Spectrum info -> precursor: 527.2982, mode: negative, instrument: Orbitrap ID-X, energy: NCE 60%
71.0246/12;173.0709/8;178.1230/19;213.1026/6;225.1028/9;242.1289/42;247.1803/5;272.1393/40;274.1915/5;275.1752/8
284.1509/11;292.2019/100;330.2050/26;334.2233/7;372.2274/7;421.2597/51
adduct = [M+HCOO]-
formula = C26H38N6O3
precursor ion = C27H39N6O5-
rdbe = 11
class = Amino acids, peptides, and analogues
groups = amide; guanidine; benzene ring
smiles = NC(=O)C(Cc1ccccc1)NC(=O)C(CCCN=C(N)N)NC(=O)C12CC3CC(CC(C3)C1)C2
